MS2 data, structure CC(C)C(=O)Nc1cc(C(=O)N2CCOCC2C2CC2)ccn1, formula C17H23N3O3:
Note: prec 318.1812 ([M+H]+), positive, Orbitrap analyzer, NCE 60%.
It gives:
248.140: 174 / 169.097: 113 / 165.066: 145 / 164.082: 862 / 147.055: 127 / 136.087: 523 / 121.065: 999 / 121.039: 192 / 109.076: 102 / 108.068: 191 / 96.081: 95 / 95.085: 89 / 95.060: 221 / 95.049: 89 / 94.052: 170 / 91.054: 205 / 67.054: 110 / 66.034: 151 / 43.054: 274 / 41.038: 153
